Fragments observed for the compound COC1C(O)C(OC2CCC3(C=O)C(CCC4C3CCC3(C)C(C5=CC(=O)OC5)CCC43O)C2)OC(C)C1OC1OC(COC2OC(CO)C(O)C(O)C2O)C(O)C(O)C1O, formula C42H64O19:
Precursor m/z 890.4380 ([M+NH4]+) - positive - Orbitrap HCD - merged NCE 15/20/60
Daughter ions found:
389.2330	100
371.2220	44
353.2113	38
85.0281	29
323.1337	24
129.0542	19
273.0970	13
111.0436	11
83.0488	10
549.3052	10
145.0493	7
69.0333	7
